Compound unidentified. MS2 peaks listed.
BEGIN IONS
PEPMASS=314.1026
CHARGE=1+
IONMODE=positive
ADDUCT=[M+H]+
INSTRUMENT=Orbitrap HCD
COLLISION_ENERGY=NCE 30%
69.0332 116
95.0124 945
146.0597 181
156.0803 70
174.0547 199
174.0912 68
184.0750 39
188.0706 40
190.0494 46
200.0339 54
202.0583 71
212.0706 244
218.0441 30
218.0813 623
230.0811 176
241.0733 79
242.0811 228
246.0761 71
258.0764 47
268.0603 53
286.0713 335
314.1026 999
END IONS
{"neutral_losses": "C2H4 (ethylene) to 286.0713", "formula": "C17H15NO5", "smiles": "CCOC(=O)c1oc2ccc(NC(=O)c3ccco3)cc2c1C"}
